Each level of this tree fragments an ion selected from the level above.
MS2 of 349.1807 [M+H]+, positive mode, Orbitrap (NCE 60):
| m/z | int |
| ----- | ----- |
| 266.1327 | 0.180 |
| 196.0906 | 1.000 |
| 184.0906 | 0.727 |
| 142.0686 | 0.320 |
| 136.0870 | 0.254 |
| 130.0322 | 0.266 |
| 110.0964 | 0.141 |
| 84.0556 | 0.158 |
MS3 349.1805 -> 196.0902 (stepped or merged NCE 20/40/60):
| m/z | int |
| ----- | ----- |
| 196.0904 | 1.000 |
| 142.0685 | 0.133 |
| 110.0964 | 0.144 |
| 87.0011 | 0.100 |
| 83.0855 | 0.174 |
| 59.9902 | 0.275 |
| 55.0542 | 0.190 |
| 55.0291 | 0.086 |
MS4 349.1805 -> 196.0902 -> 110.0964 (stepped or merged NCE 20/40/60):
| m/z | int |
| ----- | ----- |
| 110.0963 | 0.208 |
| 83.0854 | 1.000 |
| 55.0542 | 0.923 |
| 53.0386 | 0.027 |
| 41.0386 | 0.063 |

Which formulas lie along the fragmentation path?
C16H25N6OS+ -(C7H11N3O)-> C9H14N3S+
formula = C16H24N6OS
smiles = Cn1ncnc1C1(O)CCN(c2nc(C3CCCCC3)ns2)CC1
